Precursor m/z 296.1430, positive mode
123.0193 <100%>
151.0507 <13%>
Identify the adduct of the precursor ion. [M+H]+. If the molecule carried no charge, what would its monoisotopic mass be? 295.1354. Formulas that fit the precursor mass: C14H21N3O2S (+0.9 ppm), C22H17N (-1.3 ppm), C11H19F6NO (-4.6 ppm), C6H17F4N7O2 (-7.7 ppm); 23 CHNOPSFCl formulas within 10 ppm. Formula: C14H21N3O2S. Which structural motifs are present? amide; thioether; pyrazole. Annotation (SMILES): CCSC1CCCC1NC(=O)c1cnn2c1OCCC2. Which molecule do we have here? N-[2-(ethylsulfanyl)cyclopentyl]-5H,6H,7H-pyrazolo[3,2-b][1,3]oxazine-3-carboxamide. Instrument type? Bruker timsTOF Pro 2. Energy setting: 60 eV. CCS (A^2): 169.1.
